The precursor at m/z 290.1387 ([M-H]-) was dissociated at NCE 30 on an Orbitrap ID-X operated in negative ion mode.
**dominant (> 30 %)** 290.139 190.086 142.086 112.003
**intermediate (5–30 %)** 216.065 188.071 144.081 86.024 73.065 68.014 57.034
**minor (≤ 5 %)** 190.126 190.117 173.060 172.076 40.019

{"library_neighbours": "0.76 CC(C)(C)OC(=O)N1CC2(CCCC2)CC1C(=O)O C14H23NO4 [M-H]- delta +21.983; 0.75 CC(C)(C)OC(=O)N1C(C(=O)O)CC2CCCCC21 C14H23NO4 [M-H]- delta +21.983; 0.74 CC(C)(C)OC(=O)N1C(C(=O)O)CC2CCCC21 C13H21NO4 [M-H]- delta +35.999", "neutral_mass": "291.1471", "candidate_formulas": "C11H21F4NO3 (+0.8 ppm), C7H20F3N7S (+2.3 ppm), C16H21NO4 (-3.7 ppm), C14H20F3NO2 (+4.7 ppm); 9 CHNOPSFCl formulas within 5 ppm", "formula": "C16H21NO4", "fragments": "216.065 C12H10NO3-, 190.086 C11H12NO2-, 188.071 C11H10NO2-, 144.081 C10H10N-, 142.086 C7H12NO2-, 112.003 C4H2NO3-, 86.024 C3H4NO2-, 73.065 C4H9O-", "neutral_losses": "C5H8O2 (a Boc group, as isobutene + CO2) to 190.086", "groups": "carboxylic acid; carbamate; benzene ring; pyrrolidine", "smiles": "CC(C)(C)OC(=O)N1CC(c2ccccc2)CC1C(=O)O"}
